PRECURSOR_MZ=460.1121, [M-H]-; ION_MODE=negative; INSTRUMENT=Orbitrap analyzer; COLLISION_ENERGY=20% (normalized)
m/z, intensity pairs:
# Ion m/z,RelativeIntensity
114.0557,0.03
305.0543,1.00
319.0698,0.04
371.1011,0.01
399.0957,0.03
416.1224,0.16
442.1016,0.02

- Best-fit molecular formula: C25H20FN3O3S
- Functional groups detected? carboxylic acid; amide; nitrile; thioether; benzene ring; pyridine; pyrrolidine
- Annotation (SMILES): N#Cc1c(-c2ccc(F)cc2)cc(-c2ccccc2)nc1SCC(=O)N1CCCC1C(=O)O
- Record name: 1-({[3-cyano-4-(4-fluorophenyl)-6-phenyl-2-pyridinyl]sulfanyl}acetyl)proline
